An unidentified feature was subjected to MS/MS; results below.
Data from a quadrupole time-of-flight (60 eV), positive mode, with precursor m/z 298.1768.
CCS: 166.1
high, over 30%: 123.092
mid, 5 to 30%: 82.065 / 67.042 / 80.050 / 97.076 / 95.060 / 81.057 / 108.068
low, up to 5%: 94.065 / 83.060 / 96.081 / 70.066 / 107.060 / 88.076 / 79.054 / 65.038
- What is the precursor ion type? [M+H]+
- what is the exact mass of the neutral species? 297.1689
- Which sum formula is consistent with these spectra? C14H23N3O4
- SMILES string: C(C)(C(=O)N(CCOC)CC(=O)OC)n1nc(C)cc1C
